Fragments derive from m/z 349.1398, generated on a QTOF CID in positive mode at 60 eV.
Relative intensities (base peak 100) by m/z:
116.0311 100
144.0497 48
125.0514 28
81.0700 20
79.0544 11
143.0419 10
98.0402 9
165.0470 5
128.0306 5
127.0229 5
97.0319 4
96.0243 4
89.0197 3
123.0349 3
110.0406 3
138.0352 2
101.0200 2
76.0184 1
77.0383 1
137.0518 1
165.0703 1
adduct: [M+H]+
neutral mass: 348.1319
precursor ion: C15H23F2N2O3S+
formula: C15H22F2N2O3S
rdbe: 5
groups: amide, aniline nitrogen, sulfonamide, benzene ring, aryl fluoride
smiles: CCCS(=O)(=O)Nc1cc(NC(=O)CCC(C)C)c(F)cc1F
